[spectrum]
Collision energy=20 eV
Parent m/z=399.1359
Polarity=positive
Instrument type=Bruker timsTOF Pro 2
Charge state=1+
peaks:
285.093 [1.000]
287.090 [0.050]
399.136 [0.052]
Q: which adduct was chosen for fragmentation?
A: [M+H]+
Q: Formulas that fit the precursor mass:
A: C18H26ClF3O2S (-2.0 ppm), C18H24Cl2N4O2 (+2.5 ppm), C15H24ClFN2O7 (+7.6 ppm), C18H29Cl2FO2S (+9.3 ppm); 174 CHNOPSFCl formulas within 10 ppm
Q: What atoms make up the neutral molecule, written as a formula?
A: C18H24Cl2N4O2
Q: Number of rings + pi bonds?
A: 8
Q: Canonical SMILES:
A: COCc1noc(C(C)N2CCN(CCc3ccc(Cl)c(Cl)c3)CC2)n1
Q: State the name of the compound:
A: 1-[2-(3,4-dichlorophenyl)ethyl]-4-{1-[3-(methoxymethyl)-1,2,4-oxadiazol-5-yl]ethyl}piperazine
